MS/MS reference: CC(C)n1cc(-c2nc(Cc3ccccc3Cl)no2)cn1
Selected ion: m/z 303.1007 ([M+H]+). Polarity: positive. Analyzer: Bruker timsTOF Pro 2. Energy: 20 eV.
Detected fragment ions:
**INTENSE (> 30 %)** 125.016,137.072,303.101
**MODERATE (5–30 %)** 95.025,261.054
CCS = 170.2
